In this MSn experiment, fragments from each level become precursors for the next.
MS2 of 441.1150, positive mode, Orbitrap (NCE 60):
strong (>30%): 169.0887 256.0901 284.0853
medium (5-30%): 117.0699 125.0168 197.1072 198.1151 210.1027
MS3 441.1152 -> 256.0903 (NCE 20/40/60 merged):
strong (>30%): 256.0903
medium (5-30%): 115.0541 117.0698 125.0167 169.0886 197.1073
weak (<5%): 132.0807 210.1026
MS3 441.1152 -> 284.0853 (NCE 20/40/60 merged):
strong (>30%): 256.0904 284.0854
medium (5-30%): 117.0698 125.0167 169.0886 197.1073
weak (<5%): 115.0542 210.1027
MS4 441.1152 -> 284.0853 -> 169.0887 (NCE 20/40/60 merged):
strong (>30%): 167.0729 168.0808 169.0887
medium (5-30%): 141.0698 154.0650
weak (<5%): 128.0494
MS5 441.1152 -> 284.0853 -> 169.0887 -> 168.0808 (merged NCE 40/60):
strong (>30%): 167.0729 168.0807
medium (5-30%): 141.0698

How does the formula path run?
C22H22ClN4O2S+ -(C8H8ClNO2)-> C14H14N3S+
C22H22ClN4O2S+ -(C7H8ClNO)-> C15H14N3OS+
Question: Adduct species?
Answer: [M+H]+
Question: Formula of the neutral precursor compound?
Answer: C22H21ClN4O2S
Question: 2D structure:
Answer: c1cccc2c1CN(c1ccnc(SCC(=O)Nc3cc(Cl)ccc3OC)n1)CC2
